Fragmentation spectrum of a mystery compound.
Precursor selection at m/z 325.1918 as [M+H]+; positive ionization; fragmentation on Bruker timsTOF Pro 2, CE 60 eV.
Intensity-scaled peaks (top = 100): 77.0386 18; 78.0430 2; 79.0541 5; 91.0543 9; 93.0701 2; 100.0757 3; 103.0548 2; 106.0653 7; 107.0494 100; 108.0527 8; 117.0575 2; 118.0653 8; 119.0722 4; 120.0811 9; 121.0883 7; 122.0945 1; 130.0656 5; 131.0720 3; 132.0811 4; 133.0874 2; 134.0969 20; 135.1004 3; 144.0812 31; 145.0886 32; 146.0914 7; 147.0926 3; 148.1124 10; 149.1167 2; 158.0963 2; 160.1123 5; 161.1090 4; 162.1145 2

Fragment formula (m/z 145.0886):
C10H11N+
Elemental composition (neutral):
C20H24N2O2
Sum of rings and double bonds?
10
Compound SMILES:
c1ccc2c(c1)N(C)CC(C)N(C(=O)CCc1ccc(O)cc1)C2
Give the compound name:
1-(1,3-dimethyl-2,3,4,5-tetrahydro-1H-1,4-benzodiazepin-4-yl)-3-(4-hydroxyphenyl)propan-1-one
